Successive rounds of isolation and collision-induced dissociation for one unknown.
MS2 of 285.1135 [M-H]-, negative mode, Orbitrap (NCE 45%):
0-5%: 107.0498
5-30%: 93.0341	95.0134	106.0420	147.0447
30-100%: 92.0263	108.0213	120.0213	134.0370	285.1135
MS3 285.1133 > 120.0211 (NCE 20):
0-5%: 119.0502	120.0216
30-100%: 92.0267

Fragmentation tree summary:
C17H17O4- -(C10H13O2)-> C7H4O2-
So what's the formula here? C17H18O4
Top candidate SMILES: COc1cccc(OC)c1CCC(=O)c1ccc(O)cc1
What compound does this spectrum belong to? Cochinchinenin A
